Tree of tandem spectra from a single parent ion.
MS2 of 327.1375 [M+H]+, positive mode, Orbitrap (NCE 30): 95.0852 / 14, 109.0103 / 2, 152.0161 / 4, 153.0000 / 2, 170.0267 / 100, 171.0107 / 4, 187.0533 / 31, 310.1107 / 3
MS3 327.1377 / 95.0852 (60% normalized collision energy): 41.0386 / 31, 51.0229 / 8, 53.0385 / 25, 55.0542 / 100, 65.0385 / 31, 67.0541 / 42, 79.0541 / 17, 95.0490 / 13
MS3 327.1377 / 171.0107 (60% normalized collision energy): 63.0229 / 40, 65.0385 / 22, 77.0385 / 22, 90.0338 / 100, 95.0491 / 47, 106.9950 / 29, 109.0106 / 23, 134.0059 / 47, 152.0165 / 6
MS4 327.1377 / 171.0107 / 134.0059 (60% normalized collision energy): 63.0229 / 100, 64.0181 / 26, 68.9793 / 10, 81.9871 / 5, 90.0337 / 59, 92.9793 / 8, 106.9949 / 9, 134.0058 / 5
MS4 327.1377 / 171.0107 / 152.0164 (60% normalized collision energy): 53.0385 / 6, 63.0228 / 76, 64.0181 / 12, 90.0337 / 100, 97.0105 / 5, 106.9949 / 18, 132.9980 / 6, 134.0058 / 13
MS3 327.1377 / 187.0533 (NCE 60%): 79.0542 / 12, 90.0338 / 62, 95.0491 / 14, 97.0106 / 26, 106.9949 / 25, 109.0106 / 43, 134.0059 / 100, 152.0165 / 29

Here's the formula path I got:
C15H23N2O4S+, minus C8H12N2O4S gives C7H11+
C15H23N2O4S+, minus C8H12O2 gives C7H11N2O2S+
1. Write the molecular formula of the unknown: C15H22N2O4S
2. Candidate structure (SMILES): NS(=O)(=O)c1ccccc1CNC(=O)C(O)C1CCCCC1
